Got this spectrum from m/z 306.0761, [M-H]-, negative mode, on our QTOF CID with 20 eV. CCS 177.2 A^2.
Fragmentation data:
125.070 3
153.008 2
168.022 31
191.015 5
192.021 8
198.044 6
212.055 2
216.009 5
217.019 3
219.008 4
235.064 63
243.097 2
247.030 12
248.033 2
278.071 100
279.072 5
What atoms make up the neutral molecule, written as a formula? C13H14ClN5O2
Annotation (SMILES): NCCn1cc(C(=O)NC2COc3c(Cl)cccc32)nn1
